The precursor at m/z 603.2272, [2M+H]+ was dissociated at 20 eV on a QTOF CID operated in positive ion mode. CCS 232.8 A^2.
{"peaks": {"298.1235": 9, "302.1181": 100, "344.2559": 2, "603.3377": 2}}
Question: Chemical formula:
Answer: C12H19N3O4S
